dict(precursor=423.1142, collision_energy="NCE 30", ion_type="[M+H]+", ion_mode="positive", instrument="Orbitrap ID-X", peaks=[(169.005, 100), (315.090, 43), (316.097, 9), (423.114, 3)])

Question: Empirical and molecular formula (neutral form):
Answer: C20H23ClN2O4S
Question: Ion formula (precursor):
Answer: C20H24ClN2O4S+
Question: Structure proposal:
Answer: CCCS(=O)(=O)N1CCCc2cc(NC(=O)c3cc(Cl)ccc3OC)ccc21
